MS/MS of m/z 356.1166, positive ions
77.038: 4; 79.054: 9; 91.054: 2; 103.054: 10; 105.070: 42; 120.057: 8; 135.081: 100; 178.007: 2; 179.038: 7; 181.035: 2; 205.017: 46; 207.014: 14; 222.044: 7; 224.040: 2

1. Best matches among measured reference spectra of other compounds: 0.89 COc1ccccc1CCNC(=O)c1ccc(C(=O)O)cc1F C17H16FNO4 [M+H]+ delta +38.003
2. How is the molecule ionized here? [M+H]+
3. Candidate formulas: C19H18ClN3O2 (+1.6 ppm), C11H22ClN5O4S (+3.4 ppm), C13H18F4N3O2P (+5.8 ppm), C8H17F4N5O6 (-6.1 ppm), C14H24ClFNO4P (-6.3 ppm); 85 CHNOPSFCl formulas within 10 ppm
4. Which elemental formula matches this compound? C19H18ClN3O2
5. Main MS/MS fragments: 205.017 C10H6ClN2O+, 135.081 C9H11O+, 105.070 C8H9+, 103.054 C8H7+, 79.054 C6H7+
6. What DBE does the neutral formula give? 12
7. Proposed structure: COc1cccc(C(C)NC(=O)c2c[nH]nc2-c2ccc(Cl)cc2)c1
8. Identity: 3-(4-chlorophenyl)-N-[1-(3-methoxyphenyl)ethyl]-1H-pyrazole-4-carboxamide
9. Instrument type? Bruker timsTOF Pro 2
10. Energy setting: 40 eV
11. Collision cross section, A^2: 183.4
